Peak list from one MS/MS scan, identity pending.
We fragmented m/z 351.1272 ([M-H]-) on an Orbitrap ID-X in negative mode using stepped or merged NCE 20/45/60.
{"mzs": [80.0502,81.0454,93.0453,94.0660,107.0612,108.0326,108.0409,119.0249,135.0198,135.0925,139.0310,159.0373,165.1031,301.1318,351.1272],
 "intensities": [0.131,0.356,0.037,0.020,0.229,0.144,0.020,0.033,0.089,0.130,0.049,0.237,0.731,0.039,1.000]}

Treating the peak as [M-H]- leaves a neutral of 351.1272 + 1.0073 = 352.1345 Da.
Of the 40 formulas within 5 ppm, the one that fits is C16H18F2N4O3 (-0.6 ppm, RDBE 9).
Product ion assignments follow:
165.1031 C9H13N2O-, loss of C7H4F2N2O2
159.0373 C6H5F2N2O-, loss of C10H12N2O2
135.0925 C8H11N2-, loss of C8H6F2N2O3
108.0326 C5H4N2O-, loss of C11H13F2N2O2
107.0612 C6H7N2-, loss of C10H10F2N2O3
81.0454 C4H5N2-, loss of C12H12F2N2O3
80.0502 C5H6N-, loss of C11H11F2N3O3
For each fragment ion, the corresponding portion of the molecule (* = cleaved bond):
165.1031 *c1cnn(C2CCOCC2)c1C
159.0373 *Nc1ccc(OC(F)F)nc1
81.0454 *c1cnn(*)c1C
80.0502 *c1ccc(*)nc1
The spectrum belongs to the C16H18F2N4O3 compound Cc1c(C(=O)Nc2ccc(OC(F)F)nc2)cnn1C1CCOCC1.
Caveat: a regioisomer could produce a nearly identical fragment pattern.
